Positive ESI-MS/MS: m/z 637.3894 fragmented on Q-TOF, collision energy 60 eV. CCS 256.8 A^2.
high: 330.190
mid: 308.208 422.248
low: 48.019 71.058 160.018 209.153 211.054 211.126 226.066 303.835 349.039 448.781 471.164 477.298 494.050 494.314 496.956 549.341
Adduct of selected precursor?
[2M+Na]+
Elemental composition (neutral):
C15H25N5O2
Canonical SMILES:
CCCCC(CC)C(=O)N(C)Cc1nnc2n1CCNC2=O
